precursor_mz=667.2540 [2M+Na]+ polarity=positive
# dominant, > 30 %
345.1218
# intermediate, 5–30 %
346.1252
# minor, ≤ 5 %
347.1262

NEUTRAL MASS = 322.1317
FORMULA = C19H18N2O3
FRAGMENTS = 345.1218 C19H18N2NaO3+
INSTRUMENT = Bruker timsTOF Pro 2
COLLISION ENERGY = 20/40/60 eV combined
CCS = 255.8
